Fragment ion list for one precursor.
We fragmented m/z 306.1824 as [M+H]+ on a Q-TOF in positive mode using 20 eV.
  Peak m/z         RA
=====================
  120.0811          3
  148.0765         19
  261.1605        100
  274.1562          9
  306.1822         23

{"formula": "C16H23N3O3", "smiles": "CNC(=O)c1ccc(CN2CCCC2(COC)C(N)=O)cc1"}
